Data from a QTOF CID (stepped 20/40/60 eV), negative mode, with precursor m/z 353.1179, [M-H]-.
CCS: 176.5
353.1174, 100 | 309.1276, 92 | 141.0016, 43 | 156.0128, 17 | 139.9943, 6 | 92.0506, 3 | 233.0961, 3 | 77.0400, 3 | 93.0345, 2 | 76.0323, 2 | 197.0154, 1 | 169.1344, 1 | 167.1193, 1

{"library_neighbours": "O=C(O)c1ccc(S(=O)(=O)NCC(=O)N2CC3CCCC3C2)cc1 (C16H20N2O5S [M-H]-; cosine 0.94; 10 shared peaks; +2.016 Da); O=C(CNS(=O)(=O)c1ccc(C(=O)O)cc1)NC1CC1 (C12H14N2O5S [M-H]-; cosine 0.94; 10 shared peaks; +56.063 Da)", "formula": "C16H22N2O5S", "smiles": "CC1CCCCN(C(=O)CNS(=O)(=O)c2ccc(C(=O)O)cc2)C1", "name": "4-{[2-(3-methylazepan-1-yl)-2-oxoethyl]sulfamoyl}benzoic acid"}
